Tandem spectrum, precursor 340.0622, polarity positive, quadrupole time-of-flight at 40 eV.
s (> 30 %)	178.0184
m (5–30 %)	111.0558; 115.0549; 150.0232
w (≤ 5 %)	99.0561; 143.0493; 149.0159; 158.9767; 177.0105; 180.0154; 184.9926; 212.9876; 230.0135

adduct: [M+H]+
formula: C15H15Cl2N3O2
smiles: Cc1noc(CCNC(=O)C2CC2c2cccc(Cl)c2Cl)n1
